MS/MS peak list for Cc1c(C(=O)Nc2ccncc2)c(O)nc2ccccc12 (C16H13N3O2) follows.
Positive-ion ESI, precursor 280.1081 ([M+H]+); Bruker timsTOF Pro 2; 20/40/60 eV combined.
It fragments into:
77.0391 (8) "C6H5+"
78.0344 (3) "C5H4N+"
95.0608 (73) "C5H7N2+"
96.0449 (8)
103.0547 (24)
115.0548 (6)
128.0499 (4) "C9H6N+"
130.0655 (81) "C9H8N+"
186.0555 (100) "C11H8NO2+"
263.0817 (4) "C16H11N2O2+"
280.1086 (81) "C16H14N3O2+"
Collision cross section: 164.4
